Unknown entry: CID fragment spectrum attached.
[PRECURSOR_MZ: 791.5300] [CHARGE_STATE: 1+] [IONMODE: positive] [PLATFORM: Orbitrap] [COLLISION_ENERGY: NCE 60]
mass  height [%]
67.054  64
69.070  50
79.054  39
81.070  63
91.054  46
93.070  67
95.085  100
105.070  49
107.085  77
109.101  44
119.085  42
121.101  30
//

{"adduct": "[M+H]+", "neutral_mass": "790.5231", "precursor_ion": "C45H75O11+", "fragments": "107.085 C8H11+; 95.085 C7H11+; 93.070 C7H9+", "formula": "C45H74O11", "rdbe": "9", "class": "Phenylpropanoids and polyketides / Macrolides and analogues", "np_class": "Polyketides > Macrolides", "groups": "lactone; ketone; alcohol", "smiles": "C1CC2(OC(CC(C)O)C1C)OC1CCC(CC)C=CC=CCC(C)C(O)C(C)(O)C(=O)C(C)C(O)C(C)C(=O)C(C)C(O)C(C)C=CC(=O)OC(C1C)C2C", "name": "Oligomycin A", "main_genus": "Streptomyces"}
